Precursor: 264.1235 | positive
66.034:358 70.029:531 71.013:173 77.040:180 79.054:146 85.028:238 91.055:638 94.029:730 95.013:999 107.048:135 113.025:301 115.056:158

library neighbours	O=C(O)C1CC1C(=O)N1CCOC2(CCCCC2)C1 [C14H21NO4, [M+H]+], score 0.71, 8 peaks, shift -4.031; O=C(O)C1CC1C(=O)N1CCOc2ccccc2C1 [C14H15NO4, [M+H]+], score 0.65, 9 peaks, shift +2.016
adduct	[M+H]+
formula	C14H17NO4
diagnostic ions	77.040 = phenyl
smiles	Cc1ccccc1OCCNC(=O)C1CC1C(=O)O
instrument	Bruker timsTOF Pro 2
collision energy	60 eV
ccs	163.3
